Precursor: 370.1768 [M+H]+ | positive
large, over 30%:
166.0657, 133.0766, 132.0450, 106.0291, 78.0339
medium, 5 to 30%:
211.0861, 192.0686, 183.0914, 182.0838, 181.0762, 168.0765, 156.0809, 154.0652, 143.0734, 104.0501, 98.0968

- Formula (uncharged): C20H23N3O4
- What's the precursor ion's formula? C20H24N3O4+
- Structure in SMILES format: O=C(Nc1ccccc1CN1CC(C)OC(C)C1)c1ccc(C(=O)O)nc1
- What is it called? 5-({2-[(2,6-dimethylmorpholin-4-yl)methyl]phenyl}carbamoyl)pyridine-2-carboxylic acid
- MS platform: Bruker timsTOF Pro 2
- CE: 60 eV
- CCS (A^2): 193.6
